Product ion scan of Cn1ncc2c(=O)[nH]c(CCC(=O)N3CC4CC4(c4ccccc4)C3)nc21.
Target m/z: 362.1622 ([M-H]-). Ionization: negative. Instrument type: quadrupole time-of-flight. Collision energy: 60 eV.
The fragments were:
mz	I	Annotation
64.007	2
79.030	16
132.032	2
149.045	3	C6H5N4O-
160.039	34
175.063	100	C8H7N4O-
203.055	5	C9H7N4O2-
